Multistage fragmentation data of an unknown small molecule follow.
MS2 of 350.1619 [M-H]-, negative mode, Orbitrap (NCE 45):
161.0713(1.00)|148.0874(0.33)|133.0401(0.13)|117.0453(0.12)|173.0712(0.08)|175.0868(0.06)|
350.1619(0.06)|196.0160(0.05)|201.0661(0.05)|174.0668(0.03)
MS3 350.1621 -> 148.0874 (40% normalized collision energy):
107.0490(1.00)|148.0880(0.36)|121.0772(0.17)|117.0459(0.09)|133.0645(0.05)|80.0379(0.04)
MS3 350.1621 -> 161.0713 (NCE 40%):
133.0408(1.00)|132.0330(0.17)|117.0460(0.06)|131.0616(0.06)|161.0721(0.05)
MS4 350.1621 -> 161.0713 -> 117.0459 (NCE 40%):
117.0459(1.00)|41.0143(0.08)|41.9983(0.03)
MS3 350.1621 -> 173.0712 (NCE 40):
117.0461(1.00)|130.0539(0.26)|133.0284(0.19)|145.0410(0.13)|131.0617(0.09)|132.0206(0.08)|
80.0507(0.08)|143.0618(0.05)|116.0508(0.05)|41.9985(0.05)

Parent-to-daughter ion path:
C19H20N5O2- -(C11H10N2O2)-> C8H10N3-
C19H20N5O2- -(C10H11N3O)-> C9H9N2O- -(C2H4O)-> C7H5N2-
C19H20N5O2- -(C9H11N3O)-> C10H9N2O-
FORMULA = C19H21N5O2
SMILES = CCn1c(=O)n(CC(=O)Nc2cnc(CC3CC3)nc2)c2ccccc21
